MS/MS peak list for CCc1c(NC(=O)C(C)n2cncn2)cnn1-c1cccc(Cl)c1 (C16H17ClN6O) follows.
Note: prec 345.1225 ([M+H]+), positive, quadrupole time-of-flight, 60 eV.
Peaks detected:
#m/e;INTENSITY
110.9999;100
166.0419;98
80.0498;76
143.0722;49
138.0110;42
232.0640;29
135.0556;27
154.0654;26
130.0652;25
157.0759;25
CCS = 184.7
